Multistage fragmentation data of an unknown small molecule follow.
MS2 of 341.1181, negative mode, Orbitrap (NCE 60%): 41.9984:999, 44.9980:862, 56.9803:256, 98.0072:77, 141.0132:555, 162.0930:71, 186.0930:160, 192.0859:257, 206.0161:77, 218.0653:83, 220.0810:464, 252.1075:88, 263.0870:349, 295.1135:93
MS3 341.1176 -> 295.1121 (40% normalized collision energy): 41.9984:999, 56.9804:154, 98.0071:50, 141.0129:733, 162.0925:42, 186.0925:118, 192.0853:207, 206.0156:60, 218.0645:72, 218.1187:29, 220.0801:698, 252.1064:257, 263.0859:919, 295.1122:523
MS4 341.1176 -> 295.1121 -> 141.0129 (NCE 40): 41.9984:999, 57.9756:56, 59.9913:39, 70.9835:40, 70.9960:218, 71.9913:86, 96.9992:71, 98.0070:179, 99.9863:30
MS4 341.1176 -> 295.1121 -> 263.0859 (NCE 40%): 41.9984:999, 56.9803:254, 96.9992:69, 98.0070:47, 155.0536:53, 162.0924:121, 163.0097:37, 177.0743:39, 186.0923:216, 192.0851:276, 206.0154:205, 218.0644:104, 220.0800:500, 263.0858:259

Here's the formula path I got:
C15H21N2O5S- -(CH2O2)-> C14H19N2O3S- -(C9H14O2)-> C5H5N2OS-
C15H21N2O5S- -(CH2O2)-> C14H19N2O3S- -(CH4O)-> C13H15N2O2S-
- How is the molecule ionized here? [M+HCOO]-
- MolecularFormula: C14H20N2O3S
- Top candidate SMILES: COC1(C(=O)Nc2csc(C(N)=O)c2)CCCCCC1
